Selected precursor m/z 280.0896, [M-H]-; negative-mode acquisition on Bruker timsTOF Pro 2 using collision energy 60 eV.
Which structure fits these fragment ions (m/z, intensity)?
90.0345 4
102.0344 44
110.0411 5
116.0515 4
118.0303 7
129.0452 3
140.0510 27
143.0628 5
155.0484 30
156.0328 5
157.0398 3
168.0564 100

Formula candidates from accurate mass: C16H12FN3O (+1.6 ppm), C8H16FN5O3S (+3.9 ppm), C14H17FNO2P (-4.3 ppm), C19H11N3 (+5.6 ppm), C11H21ClNO3P (+7.5 ppm); 25 CHNOPSFCl formulas within 10 ppm
State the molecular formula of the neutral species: C16H12FN3O
Assigned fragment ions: 168.0564 C10H6N3-, 118.0303 C7H4NO-, 102.0344 C7H4N-
Report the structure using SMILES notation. O=C(Nc1ccccc1F)c1cc(-c2ccccc2)[nH]n1
Name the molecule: N-(2-fluorophenyl)-5-phenyl-1H-pyrazole-3-carboxamide
